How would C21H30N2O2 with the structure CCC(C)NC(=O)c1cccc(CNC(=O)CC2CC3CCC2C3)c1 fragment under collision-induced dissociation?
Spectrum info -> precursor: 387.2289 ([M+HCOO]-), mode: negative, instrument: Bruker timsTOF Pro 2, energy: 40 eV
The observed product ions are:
mz | int
:-: | :-:
341.236 | 19
341.224 | 100
243.162 | 7
242.152 | 15
152.107 | 60
